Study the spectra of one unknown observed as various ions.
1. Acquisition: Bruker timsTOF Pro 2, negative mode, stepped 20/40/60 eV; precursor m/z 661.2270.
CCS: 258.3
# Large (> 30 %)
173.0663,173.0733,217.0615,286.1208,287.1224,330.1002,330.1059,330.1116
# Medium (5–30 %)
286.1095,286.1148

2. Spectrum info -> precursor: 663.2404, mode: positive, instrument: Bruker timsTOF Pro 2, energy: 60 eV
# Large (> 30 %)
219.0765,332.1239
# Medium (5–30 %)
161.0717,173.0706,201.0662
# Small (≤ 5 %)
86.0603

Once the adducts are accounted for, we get 331.1171 from 661.2270 as [2M-H]-, 331.1166 from 663.2404 as [2M+H]+.
{"formula": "C16H17N3O5", "fragments": "from the [2M+H]+ precursor, 332.1239 C16H18N3O5+, 201.0662 C11H9N2O2+, 173.0706 C10H9N2O+, 161.0717 C9H9N2O+", "smiles": "c1cc(C)c2ncn(CC(=O)N3CCOCC3C(=O)O)c(=O)c2c1"}
